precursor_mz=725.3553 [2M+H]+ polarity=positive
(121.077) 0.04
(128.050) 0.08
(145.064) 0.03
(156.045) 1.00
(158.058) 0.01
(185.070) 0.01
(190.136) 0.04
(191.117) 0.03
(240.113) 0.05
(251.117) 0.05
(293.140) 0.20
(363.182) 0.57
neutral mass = 362.1743
formula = C21H22N4O2
fragments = 363.182 C21H23N4O2+, 293.140 C17H17N4O+, 251.117 C16H15N2O+, 191.117 C11H15N2O+, 190.136 C11H16N3+, 156.045 C10H6NO+, 128.050 C9H6N+, 121.077 C7H9N2+
smiles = CC(C)c1nnc(C23CCC2CCN3C(=O)c2cnc3ccccc3c2)o1
instrument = Bruker timsTOF Pro 2
collision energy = 60 eV
ccs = 264.9
